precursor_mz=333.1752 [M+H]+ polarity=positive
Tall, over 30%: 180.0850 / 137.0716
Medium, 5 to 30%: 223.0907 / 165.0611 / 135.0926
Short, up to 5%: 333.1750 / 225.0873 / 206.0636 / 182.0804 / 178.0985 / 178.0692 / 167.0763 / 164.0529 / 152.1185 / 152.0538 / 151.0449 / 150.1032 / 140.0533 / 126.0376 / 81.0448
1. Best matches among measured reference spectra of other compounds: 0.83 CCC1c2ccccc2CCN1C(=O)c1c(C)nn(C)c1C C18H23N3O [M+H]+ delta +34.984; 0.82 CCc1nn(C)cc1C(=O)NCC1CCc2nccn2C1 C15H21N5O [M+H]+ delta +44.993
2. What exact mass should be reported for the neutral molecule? 332.1671
3. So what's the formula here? C17H24N4OS
4. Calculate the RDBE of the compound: 8
5. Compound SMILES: CCc1cc(C(=O)N2CCCC(c3nc(C)c(C)s3)C2)n(C)n1
6. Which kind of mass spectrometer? Bruker timsTOF Pro 2
7. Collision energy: 40 eV
8. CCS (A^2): 180.3
